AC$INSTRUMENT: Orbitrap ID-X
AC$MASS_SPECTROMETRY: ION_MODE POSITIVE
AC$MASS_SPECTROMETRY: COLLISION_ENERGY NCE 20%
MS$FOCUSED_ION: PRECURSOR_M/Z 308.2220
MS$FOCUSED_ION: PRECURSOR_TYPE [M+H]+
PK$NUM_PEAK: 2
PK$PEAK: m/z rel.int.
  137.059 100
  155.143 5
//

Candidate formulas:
C18H29NO3 (-0.1 ppm), C16H31F2NS (+0.6 ppm), C11H29N7OS (-2.3 ppm), C12H30N5O2P (+3.3 ppm), C11H26FN7O2 (+5.0 ppm); 7 CHNOPSFCl formulas within 5 ppm
Identify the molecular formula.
C18H29NO3
What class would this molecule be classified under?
Benzenoids / Phenols
Library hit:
n-vanillyldecanamide
Structure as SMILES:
CCCCCCCCCC(=O)NCc1ccc(O)c(OC)c1
What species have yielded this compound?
Capsicum annuum
